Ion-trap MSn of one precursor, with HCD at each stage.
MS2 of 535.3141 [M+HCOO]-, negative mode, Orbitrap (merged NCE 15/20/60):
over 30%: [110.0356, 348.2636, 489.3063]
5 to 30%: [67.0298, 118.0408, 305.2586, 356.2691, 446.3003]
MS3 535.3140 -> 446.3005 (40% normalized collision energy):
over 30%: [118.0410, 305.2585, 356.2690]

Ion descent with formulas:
C27H43N4O7- -(C2H3NO3)-> C25H40N3O4-
FORMULA	C26H42N4O5
NAME	Sapacitabine
SMILES	CCCCCCCCCCCCCCCC(=O)Nc1ccn(C2OC(CO)C(O)C2C#N)c(=O)n1
